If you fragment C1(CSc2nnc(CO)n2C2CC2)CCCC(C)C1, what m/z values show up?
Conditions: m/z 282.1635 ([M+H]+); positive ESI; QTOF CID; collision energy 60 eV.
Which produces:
MODERATE	78.035, 80.050, 84.985, 85.011, 86.006, 87.001, 96.068, 99.001, 100.022, 131.015, 139.021, 154.044, 172.055
MAJOR	83.991, 95.061, 114.013
Ion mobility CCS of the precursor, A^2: 173.2
